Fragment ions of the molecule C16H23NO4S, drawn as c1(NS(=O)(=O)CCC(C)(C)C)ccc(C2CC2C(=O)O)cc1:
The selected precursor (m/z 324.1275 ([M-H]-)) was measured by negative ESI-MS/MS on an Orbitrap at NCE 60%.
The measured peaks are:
    63.9619/100 O2S-
    64.9697/4 HO2S-
    84.0212/5 C4H4O2-
    116.0501/6 C8H6N-
    129.0579/8 C9H7N-
    130.0657/18 C9H8N-
    131.0735/72 C9H9N-
    132.0814/60 C9H10N-
